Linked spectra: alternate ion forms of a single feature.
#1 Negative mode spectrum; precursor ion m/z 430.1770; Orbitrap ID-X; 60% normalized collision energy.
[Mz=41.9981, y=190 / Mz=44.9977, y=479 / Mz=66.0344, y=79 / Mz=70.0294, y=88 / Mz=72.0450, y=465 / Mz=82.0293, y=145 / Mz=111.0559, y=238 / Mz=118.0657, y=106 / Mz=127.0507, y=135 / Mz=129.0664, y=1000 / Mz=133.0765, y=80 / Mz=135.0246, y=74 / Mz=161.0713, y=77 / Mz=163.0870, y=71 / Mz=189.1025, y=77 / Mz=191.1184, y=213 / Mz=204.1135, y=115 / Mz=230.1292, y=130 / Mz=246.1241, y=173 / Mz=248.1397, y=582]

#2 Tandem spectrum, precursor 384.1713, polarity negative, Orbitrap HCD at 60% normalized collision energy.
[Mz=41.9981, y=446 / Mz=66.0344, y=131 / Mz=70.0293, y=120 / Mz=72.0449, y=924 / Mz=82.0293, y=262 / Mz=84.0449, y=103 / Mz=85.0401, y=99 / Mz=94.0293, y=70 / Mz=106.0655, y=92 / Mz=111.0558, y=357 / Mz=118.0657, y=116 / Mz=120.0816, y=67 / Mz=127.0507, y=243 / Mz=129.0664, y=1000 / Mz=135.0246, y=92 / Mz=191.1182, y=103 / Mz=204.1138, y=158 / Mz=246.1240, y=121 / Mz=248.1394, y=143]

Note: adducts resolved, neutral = 385.1788 from 430.1770 as [M+HCOO]-, 385.1786 from 384.1713 as [M-H]-.
formula	C21H24FN3O3
fragments	from the [M+HCOO]- precursor, 248.1397 C13H18N3O2-, 191.1184 C11H15N2O-, 129.0664 C5H9N2O2-, 111.0559 C5H7N2O-, 72.0450 C3H6NO-
smiles	CCc1cnccc1CNC(=O)C1CC(O)CN1C(=O)Cc1ccccc1F
